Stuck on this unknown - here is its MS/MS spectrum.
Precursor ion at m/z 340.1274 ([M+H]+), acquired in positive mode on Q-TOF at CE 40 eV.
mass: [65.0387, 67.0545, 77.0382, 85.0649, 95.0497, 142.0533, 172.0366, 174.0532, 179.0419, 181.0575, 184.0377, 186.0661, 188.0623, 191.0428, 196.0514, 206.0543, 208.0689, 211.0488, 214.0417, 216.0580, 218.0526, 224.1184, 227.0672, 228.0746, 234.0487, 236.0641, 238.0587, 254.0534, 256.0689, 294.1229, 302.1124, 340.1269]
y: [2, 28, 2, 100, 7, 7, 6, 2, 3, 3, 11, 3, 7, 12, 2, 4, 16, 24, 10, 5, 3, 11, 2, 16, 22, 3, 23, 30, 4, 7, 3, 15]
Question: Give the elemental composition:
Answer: C16H16F3N3O2
Question: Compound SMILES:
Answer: CC1CCC(C(=O)Nc2cnn(-c3ccccc3)c2C(F)(F)F)O1
Question: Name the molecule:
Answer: 5-methyl-N-[1-phenyl-5-(trifluoromethyl)-1H-pyrazol-4-yl]oxolane-2-carboxamide
